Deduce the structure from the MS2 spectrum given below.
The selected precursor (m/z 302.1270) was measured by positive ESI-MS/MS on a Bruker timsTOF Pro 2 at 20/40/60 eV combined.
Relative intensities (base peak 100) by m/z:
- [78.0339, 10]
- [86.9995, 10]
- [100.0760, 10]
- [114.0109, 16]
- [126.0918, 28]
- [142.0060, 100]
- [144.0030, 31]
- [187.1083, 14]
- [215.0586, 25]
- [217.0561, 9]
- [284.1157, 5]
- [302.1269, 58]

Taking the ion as [M+H]+, the neutral mass is 302.1270 - 1.0073 = 301.1197 Da.
Mass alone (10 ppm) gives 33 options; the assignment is C13H20ClN3O3, error +1.3 ppm, RDBE 5.
Explaining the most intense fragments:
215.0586 C9H12ClN2O2+, loss of morpholine (C4H9NO)
187.1083 C8H15N2O3+, loss of C5H6ClN
142.0060 C6H5ClNO+, loss of C7H16N2O2
126.0918 C7H12NO+, loss of C6H9ClN2O2
114.0109 C5H5ClN+, loss of C8H16N2O3
Our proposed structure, C1CN(CC(O)CNC(=O)c2cc(Cl)cn2C)CCO1, matches the formula C13H20ClN3O3.
